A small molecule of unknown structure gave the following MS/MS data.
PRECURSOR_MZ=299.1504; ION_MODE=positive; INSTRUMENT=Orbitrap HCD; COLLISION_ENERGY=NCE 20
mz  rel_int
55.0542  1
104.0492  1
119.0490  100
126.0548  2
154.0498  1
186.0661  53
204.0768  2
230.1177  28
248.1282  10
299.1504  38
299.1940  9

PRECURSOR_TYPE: [M+H]+
Formula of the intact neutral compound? C16H18N4O2
Putative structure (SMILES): O=C(c1cccc(Cn2ccnn2)c1)N1CC2COCC2C1
